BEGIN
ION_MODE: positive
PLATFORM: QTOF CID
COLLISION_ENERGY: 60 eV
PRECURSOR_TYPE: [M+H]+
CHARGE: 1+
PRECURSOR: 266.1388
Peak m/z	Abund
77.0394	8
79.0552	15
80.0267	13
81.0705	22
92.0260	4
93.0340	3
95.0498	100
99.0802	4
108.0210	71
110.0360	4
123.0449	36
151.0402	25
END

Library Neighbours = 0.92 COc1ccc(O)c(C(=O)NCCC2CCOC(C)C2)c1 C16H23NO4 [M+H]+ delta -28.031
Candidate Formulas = C14H19NO4 (+0.4 ppm), C7H19N7O2S (-2.2 ppm), C7H16F5N5 (-4.0 ppm), C7H16FN7O3 (+6.3 ppm), C12H24FNS2 (-7.2 ppm); 13 CHNOPSFCl formulas within 10 ppm
Formula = C14H19NO4
Precursor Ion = C14H20NO4+
Fragments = 123.0449 C7H7O2+, 108.0210 C6H4O2+, 95.0498 C6H7O+
Rdbe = 6
Groups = amide, phenol, methoxy, benzene ring
Smiles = COc1ccc(O)c(C(=O)NC2CCCOCC2)c1
